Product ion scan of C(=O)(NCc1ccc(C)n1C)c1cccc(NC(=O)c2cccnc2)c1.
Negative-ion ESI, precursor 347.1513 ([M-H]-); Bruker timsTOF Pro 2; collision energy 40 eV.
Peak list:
[78.035,68] C5H4N-; [90.036,4] C6H4N-; [118.030,95] C7H4NO-; [121.041,8] C6H5N2O-; [161.033,5]; [196.064,27] C12H8N2O-; [240.076,6] C13H10N3O2-; [240.080,3]; [268.109,100] C15H14N3O2-; [347.152,34] C20H19N4O2-
